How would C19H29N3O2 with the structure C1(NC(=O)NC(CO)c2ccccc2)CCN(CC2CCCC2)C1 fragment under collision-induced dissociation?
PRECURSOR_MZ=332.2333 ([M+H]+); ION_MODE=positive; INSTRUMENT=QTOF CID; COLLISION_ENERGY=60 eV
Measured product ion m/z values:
70.0650 = 66 = C4H8N+, 77.0385 = 32 = C6H5+, 79.0541 = 10 = C6H7+, 83.0853 = 13 = C6H11+, 84.0806 = 11 = C5H10N+, 91.0548 = 8 = C7H7+, 103.0545 = 100 = C8H7+, 152.1434 = 10 = C10H18N+
CCS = 185.8
